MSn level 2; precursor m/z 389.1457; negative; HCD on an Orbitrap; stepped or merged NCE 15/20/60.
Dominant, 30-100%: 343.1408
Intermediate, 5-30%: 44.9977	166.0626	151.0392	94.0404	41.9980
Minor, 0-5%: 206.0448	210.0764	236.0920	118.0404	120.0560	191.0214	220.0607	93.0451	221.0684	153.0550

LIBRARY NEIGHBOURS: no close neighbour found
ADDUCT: [M+HCOO]-
FORMULA: C17H20N4O4
NEUTRAL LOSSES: CH2O2 (formic acid from the adduct) to 343.1408
DIAGNOSTIC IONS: 41.9980 = cyanate
GROUPS: amide; methoxy; benzene ring
SMILES: COc1cc(C(=O)NC2CN(c3cnccn3)C2)cc(OC)c1OC
